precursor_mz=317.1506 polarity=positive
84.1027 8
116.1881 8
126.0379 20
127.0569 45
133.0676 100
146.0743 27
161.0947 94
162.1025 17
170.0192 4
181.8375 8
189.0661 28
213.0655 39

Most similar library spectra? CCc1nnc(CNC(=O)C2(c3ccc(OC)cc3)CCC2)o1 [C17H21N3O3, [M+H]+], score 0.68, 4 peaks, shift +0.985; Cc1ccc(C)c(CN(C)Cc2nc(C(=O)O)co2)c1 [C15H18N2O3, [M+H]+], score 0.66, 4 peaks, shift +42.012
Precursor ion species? [M+H]+
Neutral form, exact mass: 316.1423
Formula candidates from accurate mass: C10H17F5N6 (-0.5 ppm), C10H20N8O2S (+1.0 ppm), C17H20N2O4 (+3.2 ppm), C11H21N6O3P (+6.5 ppm); 46 CHNOPSFCl formulas within 10 ppm
What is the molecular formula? C17H20N2O4
Structural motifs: amide; alcohol; benzene ring
Compound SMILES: Cc1onc(CO)c1C(=O)NC1CC(C)(C)Oc2ccccc21
Instrument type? Bruker timsTOF Pro 2
CE: 40 eV
Collision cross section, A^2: 250.9
